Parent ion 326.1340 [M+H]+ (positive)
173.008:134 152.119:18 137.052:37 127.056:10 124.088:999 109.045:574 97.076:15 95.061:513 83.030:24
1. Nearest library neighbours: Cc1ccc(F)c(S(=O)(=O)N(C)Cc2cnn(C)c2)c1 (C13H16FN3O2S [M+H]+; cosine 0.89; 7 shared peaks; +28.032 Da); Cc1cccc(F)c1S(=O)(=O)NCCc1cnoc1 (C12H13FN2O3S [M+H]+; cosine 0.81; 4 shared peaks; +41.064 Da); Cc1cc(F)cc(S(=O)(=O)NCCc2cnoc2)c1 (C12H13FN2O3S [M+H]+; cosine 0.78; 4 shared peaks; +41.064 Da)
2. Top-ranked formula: C15H20FN3O2S
3. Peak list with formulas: 173.008 C7H6FO2S+; 109.045 C7H6F+; 95.061 C5H7N2+
4. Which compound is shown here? 3-fluoro-5-methyl-N-[(1-methyl-1H-pyrazol-4-yl)methyl]-N-propylbenzene-1-sulfonamide
5. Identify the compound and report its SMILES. CCCN(Cc1cnn(C)c1)S(=O)(=O)c1cc(C)cc(F)c1
6. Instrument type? Bruker timsTOF Pro 2
7. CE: 40 eV
8. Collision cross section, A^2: 180.7
